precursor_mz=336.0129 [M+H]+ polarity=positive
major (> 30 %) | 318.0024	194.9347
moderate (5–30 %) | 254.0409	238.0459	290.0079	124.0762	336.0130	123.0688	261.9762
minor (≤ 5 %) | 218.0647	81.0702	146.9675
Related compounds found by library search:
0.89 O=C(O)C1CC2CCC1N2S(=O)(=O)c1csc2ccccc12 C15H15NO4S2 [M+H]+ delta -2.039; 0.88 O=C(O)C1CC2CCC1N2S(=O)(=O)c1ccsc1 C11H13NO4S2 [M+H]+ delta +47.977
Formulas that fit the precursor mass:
C8H11ClFNO10 (+0.2 ppm), C12H14ClNO4S2 (+1.0 ppm), C8H10ClF3N3O4P (+2.0 ppm); 94 CHNOPSFCl formulas within 10 ppm
Which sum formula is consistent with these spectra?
C12H14ClNO4S2
Which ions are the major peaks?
318.0024 C12H13ClNO3S2+, 290.0079 C11H13ClNO2S2+, 194.9347 C5H4ClO2S2+
Determine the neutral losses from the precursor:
H2O (water) to 318.0024; CH2O2 (formic acid (or H2O + CO)) to 290.0079
Rings/DBs:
6
Assigned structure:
c1(C)cc(S(=O)(=O)N2C3CCC2C(C(=O)O)C3)sc1Cl
MS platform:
Bruker timsTOF Pro 2
Collision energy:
20 eV
Collision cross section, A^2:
165.0
